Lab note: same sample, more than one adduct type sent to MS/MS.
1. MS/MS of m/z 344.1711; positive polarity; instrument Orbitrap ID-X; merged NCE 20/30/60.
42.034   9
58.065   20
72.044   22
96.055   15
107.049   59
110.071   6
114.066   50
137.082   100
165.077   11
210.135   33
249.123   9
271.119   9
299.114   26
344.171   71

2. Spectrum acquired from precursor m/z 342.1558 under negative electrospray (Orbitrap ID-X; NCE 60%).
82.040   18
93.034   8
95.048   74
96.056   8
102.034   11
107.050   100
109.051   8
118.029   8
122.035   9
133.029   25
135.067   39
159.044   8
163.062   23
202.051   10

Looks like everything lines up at 343.1638 from 344.1711 as [M+H]+; 343.1631 from 342.1558 as [M-H]- neutral.
{"formula": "C17H21N5O3", "fragments": "from the [M+H]+ precursor, 299.114 C15H15N4O3+, 210.135 C9H16N5O+, 137.082 C6H9N4+, 107.049 C7H7O+, 72.044 C3H6NO+", "smiles": "Cc1nnc2n1CC(C(=O)N(C)C)N(C(=O)Cc1cccc(O)c1)C2"}
